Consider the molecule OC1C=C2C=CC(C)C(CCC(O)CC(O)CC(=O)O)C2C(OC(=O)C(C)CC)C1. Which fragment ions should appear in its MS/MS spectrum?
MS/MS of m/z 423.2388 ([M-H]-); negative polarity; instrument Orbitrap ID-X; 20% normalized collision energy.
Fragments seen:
HIGH (30-100%)	59.0133 [C2H3O2-], 101.0602 [C5H9O2-], 303.1591 [C18H23O4-], 321.1695 [C18H25O5-], 423.2378 [C23H35O7-]
MID (5-30%)	85.0289 [C4H5O2-], 199.1122 [C14H15O-]
LOW (0-5%)	285.1482 [C18H21O3-], 303.1987
